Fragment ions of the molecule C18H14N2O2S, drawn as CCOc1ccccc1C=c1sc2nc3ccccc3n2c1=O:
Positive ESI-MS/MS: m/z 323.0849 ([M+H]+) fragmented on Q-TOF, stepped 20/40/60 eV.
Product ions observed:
M/Z | int
323.087 | 1.00
149.014 | 0.43
145.029 | 0.17
295.056 | 0.16
122.007 | 0.15
266.052 | 0.07
121.011 | 0.07
89.039 | 0.06
CCS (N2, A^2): 174.1
